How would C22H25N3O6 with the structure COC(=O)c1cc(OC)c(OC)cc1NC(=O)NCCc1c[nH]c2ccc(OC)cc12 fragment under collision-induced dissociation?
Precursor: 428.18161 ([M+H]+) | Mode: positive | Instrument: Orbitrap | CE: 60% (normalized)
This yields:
[125.05929, 9]
[152.07021, 39]
[159.06708, 6]
[174.09091, 18]
[180.06509, 100]
[206.04448, 4]
